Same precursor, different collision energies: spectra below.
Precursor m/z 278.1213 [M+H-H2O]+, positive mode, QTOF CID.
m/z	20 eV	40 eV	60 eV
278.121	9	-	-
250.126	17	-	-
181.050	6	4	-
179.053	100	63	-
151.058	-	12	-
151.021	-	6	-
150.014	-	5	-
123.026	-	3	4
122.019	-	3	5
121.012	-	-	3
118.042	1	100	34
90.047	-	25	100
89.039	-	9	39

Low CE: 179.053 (C10H11OS+) most intense. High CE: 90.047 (C7H6+) most intense.
Identify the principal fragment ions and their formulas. 250.126 C14H20NOS+, 179.053 C10H11OS+, 151.058 C9H11S+, 118.042 C8H6O+, 90.047 C7H6+, 89.039 C7H5+
Elemental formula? C15H21NO3S
Translate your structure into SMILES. CCSCc1ccc(C(=O)NCC(C)(C)C(=O)O)cc1
What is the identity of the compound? 3-({4-[(ethylsulfanyl)methyl]phenyl}formamido)-2,2-dimethylpropanoic acid
